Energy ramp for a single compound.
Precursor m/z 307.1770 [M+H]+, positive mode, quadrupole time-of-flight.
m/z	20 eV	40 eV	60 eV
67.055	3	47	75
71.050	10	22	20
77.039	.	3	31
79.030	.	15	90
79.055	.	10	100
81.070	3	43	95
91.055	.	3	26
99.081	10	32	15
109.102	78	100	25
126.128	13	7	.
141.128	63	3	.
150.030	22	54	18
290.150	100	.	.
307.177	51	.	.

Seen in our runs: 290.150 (C15H20N3O3+) tops the low-energy scan, 79.055 (C6H7+) tops the high-energy scan.
Fragments	290.150 C15H20N3O3+; 150.030 C6H4N3O2+; 141.128 C9H17O+; 126.128 C8H16N+; 109.102 C8H13+; 99.081 C6H11O+; 91.055 C7H7+; 81.070 C6H9+
Formula	C15H22N4O3
Smiles	CCC1(CC)C(NC(=O)c2nccnc2C(N)=O)CC1OC
